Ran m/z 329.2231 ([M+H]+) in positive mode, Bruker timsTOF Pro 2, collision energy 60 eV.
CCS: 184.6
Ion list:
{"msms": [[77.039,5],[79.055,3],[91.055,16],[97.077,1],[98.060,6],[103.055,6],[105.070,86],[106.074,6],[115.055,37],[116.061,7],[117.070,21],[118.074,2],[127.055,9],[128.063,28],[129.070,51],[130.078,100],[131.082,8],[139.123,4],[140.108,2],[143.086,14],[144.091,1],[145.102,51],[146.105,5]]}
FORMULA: C20H28N2O2
SMILES: Cc1cc(C)cc(C2(C(=O)NCC(C)CN3CCCC3=O)CC2)c1
